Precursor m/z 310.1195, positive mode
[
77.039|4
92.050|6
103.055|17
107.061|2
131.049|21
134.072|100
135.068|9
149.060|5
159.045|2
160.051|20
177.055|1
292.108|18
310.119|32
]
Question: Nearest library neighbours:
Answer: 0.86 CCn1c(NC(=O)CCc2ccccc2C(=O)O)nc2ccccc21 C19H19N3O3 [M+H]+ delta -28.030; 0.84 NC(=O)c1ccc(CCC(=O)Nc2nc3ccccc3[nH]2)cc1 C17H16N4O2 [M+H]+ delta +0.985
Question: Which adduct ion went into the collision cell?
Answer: [M+H]+
Question: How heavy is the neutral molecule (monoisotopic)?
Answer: 309.1113
Question: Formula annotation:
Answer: C17H15N3O3
Question: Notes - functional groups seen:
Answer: carboxylic acid; amide; benzene ring; imidazole
Question: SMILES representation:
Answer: O=C(CCc1ccccc1C(=O)O)Nc1nc2ccccc2[nH]1
Question: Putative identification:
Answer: 2-{2-[(1H-1,3-benzodiazol-2-yl)carbamoyl]ethyl}benzoic acid
Question: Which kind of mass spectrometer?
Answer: Bruker timsTOF Pro 2
Question: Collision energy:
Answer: stepped 20/40/60 eV
Question: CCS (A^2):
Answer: 171.1
